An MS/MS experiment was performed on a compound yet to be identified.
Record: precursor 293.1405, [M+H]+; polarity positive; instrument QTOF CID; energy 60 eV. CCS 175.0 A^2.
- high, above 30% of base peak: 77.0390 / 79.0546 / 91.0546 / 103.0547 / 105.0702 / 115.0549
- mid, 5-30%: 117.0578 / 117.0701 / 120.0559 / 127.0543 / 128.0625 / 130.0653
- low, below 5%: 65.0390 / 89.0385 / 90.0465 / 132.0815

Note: [M+H]+ assumed; M = 293.1405 - 1.0073 = 292.1332 Da.
Elemental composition C17H16N4O (+2.8 ppm, RDBE 12), picked from 25 formulas within 10 ppm.
Assign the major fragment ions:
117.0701 C9H9+, loss of C8H8N4O
115.0549 C9H7+, loss of C8H10N4O
105.0702 C8H9+, loss of C9H8N4O
103.0547 C8H7+, loss of C9H10N4O
91.0546 C7H7+, loss of C10H10N4O; benzyl/tropylium
79.0546 C6H7+, loss of C11H10N4O
77.0390 C6H5+, loss of C11H12N4O; phenyl
Structure: O=C(Cn1nnc2ccccc21)NC1CC1c1ccccc1 (C17H16N4O).
